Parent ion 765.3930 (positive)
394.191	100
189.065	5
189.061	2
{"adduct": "[2M+Na]+", "formula": "C21H26FN3O2", "instrument": "Bruker timsTOF Pro 2", "collision_energy": "60 eV", "ccs": "277.9"}
